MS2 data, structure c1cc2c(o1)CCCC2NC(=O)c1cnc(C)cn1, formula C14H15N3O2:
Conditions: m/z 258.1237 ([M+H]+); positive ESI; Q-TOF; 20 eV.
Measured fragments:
258.124 42 C14H16N3O2+
138.067 100 C6H8N3O+
136.076 42 C8H10NO+
121.065 6 C8H9O+
95.061 6 C5H7N2+
